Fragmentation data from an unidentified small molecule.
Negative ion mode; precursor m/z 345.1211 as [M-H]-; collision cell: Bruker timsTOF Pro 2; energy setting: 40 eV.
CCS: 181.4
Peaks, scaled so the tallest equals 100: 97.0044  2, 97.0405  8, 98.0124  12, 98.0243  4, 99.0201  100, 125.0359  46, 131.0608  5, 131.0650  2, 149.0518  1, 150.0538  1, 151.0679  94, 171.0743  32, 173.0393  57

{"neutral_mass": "346.1275", "fragments": "173.0393 C6H9N2O2S-; 151.0679 C8H8FN2-; 99.0201 C3H3N2O2-", "formula": "C14H20F2N4O2S", "smiles": "CSCCC(NC(=O)c1c(C(F)F)nc2n1CCCC2)C(N)=O"}
